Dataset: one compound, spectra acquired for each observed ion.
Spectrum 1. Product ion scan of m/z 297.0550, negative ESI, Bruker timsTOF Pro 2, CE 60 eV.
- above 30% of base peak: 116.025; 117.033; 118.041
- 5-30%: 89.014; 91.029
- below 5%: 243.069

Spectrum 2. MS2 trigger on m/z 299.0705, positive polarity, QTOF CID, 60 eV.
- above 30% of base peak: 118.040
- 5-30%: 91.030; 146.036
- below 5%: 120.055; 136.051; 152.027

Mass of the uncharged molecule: 298.0623 from 297.0550 as [M-H]-; 298.0632 from 299.0705 as [M+H]+.
Give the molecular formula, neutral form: C15H11ClN4O
Identify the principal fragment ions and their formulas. from the [M+H]+ precursor, 118.040 C6H4N3+
SMILES: O=C(c1ccnc2[nH]cnc12)N1CCc2c(Cl)cccc21
